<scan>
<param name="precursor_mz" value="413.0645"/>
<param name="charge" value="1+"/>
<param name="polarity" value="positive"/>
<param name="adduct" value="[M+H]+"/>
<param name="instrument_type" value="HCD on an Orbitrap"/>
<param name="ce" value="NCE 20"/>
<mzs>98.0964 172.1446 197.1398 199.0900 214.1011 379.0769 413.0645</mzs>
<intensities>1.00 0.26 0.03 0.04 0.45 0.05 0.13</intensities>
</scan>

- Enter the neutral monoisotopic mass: 412.0569
- Which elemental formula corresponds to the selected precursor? C16H22BrN4O2S+
- Main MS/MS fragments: 214.1011 C9H16N3OS+, 199.0900 C9H15N2OS+, 172.1446 C8H18N3O+, 98.0964 C6H12N+
- Formula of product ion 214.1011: C9H16N3OS+
- Which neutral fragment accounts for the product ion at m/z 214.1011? C7H6BrNO
- Molecular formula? C16H21BrN4O2S
- Double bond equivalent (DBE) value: 8
- Can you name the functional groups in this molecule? amide; tertiary amine; benzene ring; piperidine; aryl bromide
- Annotation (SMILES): O=C(CCN1CCCCC1)NNC(=S)NC(=O)c1ccc(Br)cc1
